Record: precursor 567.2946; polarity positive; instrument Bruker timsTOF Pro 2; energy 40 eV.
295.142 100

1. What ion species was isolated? [2M+Na]+
2. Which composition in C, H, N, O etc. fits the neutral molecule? C16H20N2O2
3. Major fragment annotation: 295.142 C16H20N2NaO2+
